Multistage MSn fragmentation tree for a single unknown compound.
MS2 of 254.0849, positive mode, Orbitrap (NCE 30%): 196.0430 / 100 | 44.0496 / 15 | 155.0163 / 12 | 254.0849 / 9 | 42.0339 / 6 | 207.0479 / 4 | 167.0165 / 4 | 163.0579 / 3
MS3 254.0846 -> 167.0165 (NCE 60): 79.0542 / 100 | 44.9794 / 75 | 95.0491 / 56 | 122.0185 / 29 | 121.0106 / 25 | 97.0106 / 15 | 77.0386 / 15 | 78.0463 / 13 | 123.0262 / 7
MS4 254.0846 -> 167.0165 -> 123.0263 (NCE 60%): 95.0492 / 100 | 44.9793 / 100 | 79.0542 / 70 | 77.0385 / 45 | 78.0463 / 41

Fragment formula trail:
C12H16NO3S+ -(C4H9NO)-> C8H7O2S+ -(CO2)-> C7H7S+
- PRECURSOR_TYPE: [M+H]+
- What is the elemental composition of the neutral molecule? C12H15NO3S
- Structure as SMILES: O=C(O)c1cc2c(s1)C1(CCNCC1)OCC2
